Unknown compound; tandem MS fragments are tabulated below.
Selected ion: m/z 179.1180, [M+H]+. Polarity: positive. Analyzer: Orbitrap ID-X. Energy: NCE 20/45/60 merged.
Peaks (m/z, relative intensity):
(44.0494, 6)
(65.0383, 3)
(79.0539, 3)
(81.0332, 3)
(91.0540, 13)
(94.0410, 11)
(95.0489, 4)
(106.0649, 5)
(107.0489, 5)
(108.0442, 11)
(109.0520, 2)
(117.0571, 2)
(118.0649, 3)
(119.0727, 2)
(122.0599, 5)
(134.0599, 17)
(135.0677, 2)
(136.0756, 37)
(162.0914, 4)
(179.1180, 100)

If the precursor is [M+H]+, then M = 179.1180 - 1.0073 = 178.1107 Da.
Formula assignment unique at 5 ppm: C10H14N2O (err +0.6 ppm, RDBE 5).
Main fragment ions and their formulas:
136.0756 C8H10NO+, loss of C2H5N
134.0599 C8H8NO+, loss of C2H7N
108.0442 C6H6NO+, loss of C4H9N
107.0489 C7H7O+, loss of C3H8N2
106.0649 C7H8N+, loss of C3H7NO
94.0410 C6H6O+, loss of C4H9N2
44.0494 C2H6N+, loss of C8H9NO
Assign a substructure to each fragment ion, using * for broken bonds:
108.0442 *N(*)c1ccc(O)cc1
94.0410 *c1ccc(O)cc1
These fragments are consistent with 1-(4-Hydroxyphenyl)piperazine, C10H14N2O (Oc1ccc(N2CCNCC2)cc1).
